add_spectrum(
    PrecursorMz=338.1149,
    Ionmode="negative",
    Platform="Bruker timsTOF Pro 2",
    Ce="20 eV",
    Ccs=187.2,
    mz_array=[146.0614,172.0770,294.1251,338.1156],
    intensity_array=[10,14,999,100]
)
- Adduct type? [M-H]-
- Proposed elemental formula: C18H17N3O4
- Annotate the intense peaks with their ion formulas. 294.1251 C17H16N3O2-
- Propose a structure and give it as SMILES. CC(NC(=O)c1ccc(C(=O)O)nc1)c1ccc2c(c1)CCC(=O)N2
